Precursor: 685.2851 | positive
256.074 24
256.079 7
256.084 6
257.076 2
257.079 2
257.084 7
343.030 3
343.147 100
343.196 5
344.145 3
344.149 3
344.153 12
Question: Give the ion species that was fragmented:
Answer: [2M+H]+
Question: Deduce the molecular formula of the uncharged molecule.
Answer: C19H19FN2O3
Question: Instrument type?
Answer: Bruker timsTOF Pro 2
Question: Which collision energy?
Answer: 40 eV
Question: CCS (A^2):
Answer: 262.9
